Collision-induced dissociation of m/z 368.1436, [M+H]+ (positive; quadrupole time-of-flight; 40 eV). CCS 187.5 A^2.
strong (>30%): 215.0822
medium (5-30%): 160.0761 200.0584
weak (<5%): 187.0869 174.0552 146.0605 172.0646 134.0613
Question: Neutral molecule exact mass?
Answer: 367.1354
Question: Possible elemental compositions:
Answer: C15H24F2NO5P (+0.8 ppm), C18H15F2N7 (+1.7 ppm), C20H21N3O2S (+2.4 ppm), C18H23FNO4P (+4.0 ppm), C9H21ClF3N7O3 (+4.6 ppm); 85 CHNOPSFCl formulas within 10 ppm
Question: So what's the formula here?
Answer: C20H21N3O2S
Question: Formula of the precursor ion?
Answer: C20H22N3O2S+
Question: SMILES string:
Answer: COc1cccc(-c2nc(C(=O)N(C)c3cccc(SC)c3)c(C)[nH]2)c1
